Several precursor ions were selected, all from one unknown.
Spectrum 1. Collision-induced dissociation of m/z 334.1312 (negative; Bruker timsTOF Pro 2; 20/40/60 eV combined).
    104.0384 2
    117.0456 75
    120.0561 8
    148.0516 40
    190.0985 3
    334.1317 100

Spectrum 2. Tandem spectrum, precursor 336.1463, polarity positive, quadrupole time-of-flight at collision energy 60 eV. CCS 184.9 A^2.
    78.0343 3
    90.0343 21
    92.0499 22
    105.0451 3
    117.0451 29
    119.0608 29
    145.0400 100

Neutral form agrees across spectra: 335.1385 from 334.1312 as [M-H]-, 335.1390 from 336.1463 as [M+H]+.
Molecular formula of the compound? C18H17N5O2
Which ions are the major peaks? from the [M-H]- precursor, 148.0516 C7H6N3O-; 120.0561 C6H6N3-; 117.0456 C7H5N2-
What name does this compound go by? N-[3-(furan-2-yl)-1-(propan-2-yl)-1H-pyrazol-5-yl]pyrazolo[1,5-a]pyridine-3-carboxamide
SMILES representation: c1(-c2ccco2)cc(NC(=O)c2cnn3ccccc23)n(C(C)C)n1
